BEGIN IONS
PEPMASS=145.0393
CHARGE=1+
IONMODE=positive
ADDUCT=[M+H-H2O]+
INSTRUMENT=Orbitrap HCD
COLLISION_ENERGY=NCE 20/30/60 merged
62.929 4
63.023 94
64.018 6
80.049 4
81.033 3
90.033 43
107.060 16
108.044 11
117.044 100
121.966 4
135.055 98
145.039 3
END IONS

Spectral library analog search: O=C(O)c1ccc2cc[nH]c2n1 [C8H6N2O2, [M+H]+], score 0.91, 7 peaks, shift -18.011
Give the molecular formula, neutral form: C8H6N2O2
Main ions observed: 117.044 C7H5N2+
Translate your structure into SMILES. O=C(O)c1cc2cccn2cn1
